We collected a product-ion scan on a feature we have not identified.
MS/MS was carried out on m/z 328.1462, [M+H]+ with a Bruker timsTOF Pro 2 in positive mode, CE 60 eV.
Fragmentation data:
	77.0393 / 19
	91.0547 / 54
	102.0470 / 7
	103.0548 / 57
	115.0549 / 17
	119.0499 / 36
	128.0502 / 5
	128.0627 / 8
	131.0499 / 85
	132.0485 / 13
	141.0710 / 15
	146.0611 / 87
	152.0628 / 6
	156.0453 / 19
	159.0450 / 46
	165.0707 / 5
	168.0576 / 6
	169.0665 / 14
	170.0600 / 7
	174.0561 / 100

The [M+H]+ assignment implies a neutral mass of 328.1462 - 1.0073 = 327.1389 Da.
formula_candidates=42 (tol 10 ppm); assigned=C18H18FN3O2; error=+1.9 ppm; rdbe=11
Given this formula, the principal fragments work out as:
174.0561 C10H8NO2+, loss of C8H11FN2
170.0600 C11H8NO+, loss of C7H11FN2O
159.0450 C10H7O2+, loss of C8H12FN3
128.0502 C6H7FNO+, loss of C12H12N2O
115.0549 C6H8FO+, loss of C12H11N3O
103.0548 C8H7+, loss of C10H12FN3O2
91.0547 C7H7+, loss of C11H12FN3O2
Verdict: O=C(NCC1(CF)CC1)c1oc2ccccc2c1Cn1cccn1 (formula C18H18FN3O2).
